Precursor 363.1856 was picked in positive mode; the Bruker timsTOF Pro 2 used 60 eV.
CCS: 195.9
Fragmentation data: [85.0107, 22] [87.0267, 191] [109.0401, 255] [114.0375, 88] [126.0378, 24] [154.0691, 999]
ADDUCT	[M+H]+
FORMULA	C18H26N4O2S
SMILES	Cc1nc(C(C)(C)NC(=O)c2cnn(C3CCOCC3)c2C)sc1C
